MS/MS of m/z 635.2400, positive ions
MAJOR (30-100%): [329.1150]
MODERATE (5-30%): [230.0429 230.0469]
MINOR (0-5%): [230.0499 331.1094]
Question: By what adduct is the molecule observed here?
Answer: [2M+Na]+
Question: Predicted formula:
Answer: C12H22N2O5S
Question: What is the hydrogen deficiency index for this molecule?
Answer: 3
Question: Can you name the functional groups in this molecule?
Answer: carboxylic acid, amide, sulfonamide, piperidine
Question: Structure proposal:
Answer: CC(C)N(CC(=O)O)C(=O)C1CCN(S(C)(=O)=O)CC1
Question: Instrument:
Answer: Bruker timsTOF Pro 2
Question: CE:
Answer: 40 eV
Question: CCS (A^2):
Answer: 237.3
